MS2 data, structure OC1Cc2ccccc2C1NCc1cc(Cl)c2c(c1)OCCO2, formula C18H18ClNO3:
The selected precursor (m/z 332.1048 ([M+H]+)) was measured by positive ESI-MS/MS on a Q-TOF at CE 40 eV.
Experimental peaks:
small peaks (≤ 5 %) | 105.0702 [C8H9+]
mid-size peaks (5–30 %) | 91.0545 [C7H7+], 133.0652 [C9H9O+], 155.0263 [C8H8ClO+], 157.0058 [C7H6ClO2+], 165.0101 [C9H6ClO+]
big peaks (> 30 %) | 183.0213 [C9H8ClO2+]
CCS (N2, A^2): 180.4
